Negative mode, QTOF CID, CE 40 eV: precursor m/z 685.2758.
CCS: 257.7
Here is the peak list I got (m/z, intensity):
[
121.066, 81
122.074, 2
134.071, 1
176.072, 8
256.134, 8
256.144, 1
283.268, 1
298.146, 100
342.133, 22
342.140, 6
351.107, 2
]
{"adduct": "[2M-H]-", "formula": "C19H21NO5", "groups": "carboxylic acid; amide; benzene ring; piperidine; furan", "smiles": "Cc1cccc(C)c1OC1CCN(C(=O)c2ccc(C(=O)O)o2)CC1"}
